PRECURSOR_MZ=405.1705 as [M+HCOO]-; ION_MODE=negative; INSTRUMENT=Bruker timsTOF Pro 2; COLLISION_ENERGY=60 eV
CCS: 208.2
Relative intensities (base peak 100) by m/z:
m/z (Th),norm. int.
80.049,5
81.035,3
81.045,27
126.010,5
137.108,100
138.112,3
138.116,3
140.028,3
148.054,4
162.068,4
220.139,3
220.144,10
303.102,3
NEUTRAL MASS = 360.1717
PRECURSOR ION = C20H26ClN4O3-
FRAGMENTS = 220.144 C12H18N3O-; 137.108 C8H13N2-; 126.010 C6H5ClN-; 81.045 C4H5N2-; 80.049 C5H6N-
FORMULA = C19H25ClN4O
RDBE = 9
GROUPS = amide, aniline nitrogen, benzene ring, pyrrolidine, pyrazole, aryl chloride
SMILES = Cc1nn(C(C)(C)C)cc1C(=O)NC1CCN(c2ccc(Cl)cc2)C1
NAME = 1-tert-butyl-N-[1-(4-chlorophenyl)pyrrolidin-3-yl]-3-methyl-1H-pyrazole-4-carboxamide
